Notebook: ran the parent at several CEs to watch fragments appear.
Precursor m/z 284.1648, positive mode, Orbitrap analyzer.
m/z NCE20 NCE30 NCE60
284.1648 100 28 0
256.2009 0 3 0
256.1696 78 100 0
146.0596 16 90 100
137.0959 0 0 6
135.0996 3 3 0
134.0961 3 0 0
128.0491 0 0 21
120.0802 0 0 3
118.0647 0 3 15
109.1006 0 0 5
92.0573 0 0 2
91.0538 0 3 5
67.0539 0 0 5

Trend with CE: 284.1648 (C18H22NO2+) dominant early, 146.0596 (C9H8NO+) dominant late.
- Adduct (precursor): [M+H-H2O]+
- Annotate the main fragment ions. 256.1696 C17H22NO+; 146.0596 C9H8NO+; 128.0491 C9H6N+; 118.0647 C8H8N+
- Elemental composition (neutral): C18H23NO3
- Annotated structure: CC1(C(=O)O)CCC(C(=O)N2CCc3ccccc32)C1(C)C
- Proper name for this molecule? 3-(2,3-dihydro-1H-indol-1-ylcarbonyl)-1,2,2-trimethylcyclopentanecarboxylic acid
